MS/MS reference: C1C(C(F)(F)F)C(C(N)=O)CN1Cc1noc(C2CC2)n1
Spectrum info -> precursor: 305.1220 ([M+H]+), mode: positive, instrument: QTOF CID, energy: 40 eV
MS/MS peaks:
[
[82.0659,4]
[98.0411,3]
[130.0469,2]
[137.0216,10]
[138.0530,50]
[150.0533,9]
[166.0480,100]
[177.0643,2]
[195.0746,90]
]
